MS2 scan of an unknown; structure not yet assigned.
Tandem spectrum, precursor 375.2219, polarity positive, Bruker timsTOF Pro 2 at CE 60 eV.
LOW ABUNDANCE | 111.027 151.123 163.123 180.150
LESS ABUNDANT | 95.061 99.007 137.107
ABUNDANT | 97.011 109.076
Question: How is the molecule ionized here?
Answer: [M+H]+
Question: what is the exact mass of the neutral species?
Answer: 374.2140
Question: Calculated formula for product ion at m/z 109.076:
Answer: C6H9N2+
Question: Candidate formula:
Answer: C20H30N4OS
Question: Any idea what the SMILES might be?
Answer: CC(C)CC(NC(=O)N1Cc2cnn(C)c2CC(C)(C)C1)c1cccs1
